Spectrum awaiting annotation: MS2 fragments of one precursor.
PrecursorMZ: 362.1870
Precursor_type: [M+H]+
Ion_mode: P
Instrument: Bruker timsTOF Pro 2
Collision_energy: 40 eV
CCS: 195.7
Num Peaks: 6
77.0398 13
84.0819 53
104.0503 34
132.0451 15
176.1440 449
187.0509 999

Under [M+H]+, neutral M equals 362.1870 - 1.0073 = 361.1797 Da.
Formula: C22H23N3O2, +1.9 ppm, RDBE 13 (one of 59 candidates at 10 ppm).
Breaking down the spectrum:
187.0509 C10H7N2O2+, loss of C12H17N
176.1440 C12H18N+, loss of C10H6N2O2
84.0819 C5H10N+, loss of C17H14N2O2; tetrahydropyridinium (piperidine type)
With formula C22H23N3O2, the structure that explains the spectrum is Cc1ccccc1C1CCN(C(=O)c2nn(-c3ccccc3)cc2O)CC1.
